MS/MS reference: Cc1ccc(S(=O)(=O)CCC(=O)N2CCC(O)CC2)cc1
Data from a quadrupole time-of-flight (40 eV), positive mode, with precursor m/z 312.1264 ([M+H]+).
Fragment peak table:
<pre>
Masse 77.0395 Int. 0.04
Masse 84.0815 Int. 0.30
Masse 91.0548 Int. 0.03
Masse 102.0919 Int. 0.13
Masse 105.0338 Int. 0.02
Masse 111.0268 Int. 0.10
Masse 138.0918 Int. 0.14
Masse 139.0217 Int. 1.00
Masse 156.1023 Int. 0.11
</pre>
CCS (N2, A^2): 174.6
